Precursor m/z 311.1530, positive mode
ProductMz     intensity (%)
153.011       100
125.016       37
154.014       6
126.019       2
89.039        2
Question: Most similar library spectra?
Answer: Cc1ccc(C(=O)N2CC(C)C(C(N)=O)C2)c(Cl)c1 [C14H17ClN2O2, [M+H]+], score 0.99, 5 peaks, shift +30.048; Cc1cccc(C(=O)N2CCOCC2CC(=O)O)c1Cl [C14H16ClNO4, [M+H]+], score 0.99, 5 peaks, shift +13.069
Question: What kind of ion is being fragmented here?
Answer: [M+H]+
Question: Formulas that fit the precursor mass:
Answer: C12H24FN2O4P (-0.2 ppm), C15H28Cl2O2 (-2.9 ppm), C16H23ClN2O2 (+3.0 ppm); 30 CHNOPSFCl formulas within 10 ppm
Question: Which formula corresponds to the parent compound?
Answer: C16H23ClN2O2
Question: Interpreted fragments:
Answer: 153.011 C8H6ClO+; 125.016 C7H6Cl+
Question: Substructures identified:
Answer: amide, alcohol, tertiary amine, benzene ring, piperazine, aryl chloride
Question: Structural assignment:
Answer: Cc1cc(Cl)ccc1C(=O)N1CCN(CC(C)O)CC1C
Question: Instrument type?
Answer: Bruker timsTOF Pro 2
Question: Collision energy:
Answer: 40 eV
Question: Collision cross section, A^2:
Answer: 177.7
